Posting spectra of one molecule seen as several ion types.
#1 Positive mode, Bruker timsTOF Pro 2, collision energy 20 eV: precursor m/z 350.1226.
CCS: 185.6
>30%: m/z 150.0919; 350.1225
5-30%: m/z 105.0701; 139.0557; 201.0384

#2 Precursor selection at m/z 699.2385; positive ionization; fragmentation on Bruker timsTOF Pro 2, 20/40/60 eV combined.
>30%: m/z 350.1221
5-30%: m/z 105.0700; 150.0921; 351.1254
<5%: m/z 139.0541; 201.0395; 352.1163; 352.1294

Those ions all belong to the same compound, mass 349.1153 from 350.1226 as [M+H]+, 349.1156 from 699.2385 as [2M+H]+.
Formula: C18H20FNO3S
Fragments: from the [2M+H]+ precursor, 350.1221 C18H21FNO3S+; 105.0700 C8H9+
Smiles: Cc1cccc(CC(=O)NC(C)c2ccc(S(C)(=O)=O)c(F)c2)c1
